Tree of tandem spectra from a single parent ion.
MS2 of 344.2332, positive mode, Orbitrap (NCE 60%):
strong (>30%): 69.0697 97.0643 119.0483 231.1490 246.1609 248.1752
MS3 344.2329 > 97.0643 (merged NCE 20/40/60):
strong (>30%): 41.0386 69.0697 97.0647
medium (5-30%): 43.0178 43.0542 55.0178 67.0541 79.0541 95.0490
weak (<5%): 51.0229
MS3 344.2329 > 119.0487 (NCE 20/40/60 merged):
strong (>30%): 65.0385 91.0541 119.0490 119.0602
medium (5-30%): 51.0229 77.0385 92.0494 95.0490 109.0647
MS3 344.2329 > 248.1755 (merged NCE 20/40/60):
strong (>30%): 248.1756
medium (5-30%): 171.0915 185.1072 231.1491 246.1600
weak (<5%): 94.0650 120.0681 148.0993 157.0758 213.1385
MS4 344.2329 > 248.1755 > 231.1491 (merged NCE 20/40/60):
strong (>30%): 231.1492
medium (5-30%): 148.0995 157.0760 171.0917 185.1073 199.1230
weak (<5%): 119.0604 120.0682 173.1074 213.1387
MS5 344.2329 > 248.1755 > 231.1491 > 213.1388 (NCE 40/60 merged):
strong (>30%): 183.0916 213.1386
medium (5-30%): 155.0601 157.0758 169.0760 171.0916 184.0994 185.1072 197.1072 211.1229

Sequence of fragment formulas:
C20H30N3O2+ -(C14H21N3O)-> C6H9O+
C20H30N3O2+ -(C12H23N3O)-> C8H7O+
C20H30N3O2+ -(C6H8O)-> C14H22N3O+ -(H3N)-> C14H19N2O+ -(H2O)-> C14H17N2+
Q: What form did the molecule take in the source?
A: [M+H]+
Q: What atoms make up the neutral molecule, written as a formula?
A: C20H29N3O2
Q: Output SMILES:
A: CC1(C)CC1C(=O)N1CCC(c2nccc(C3CCOCC3)n2)CC1
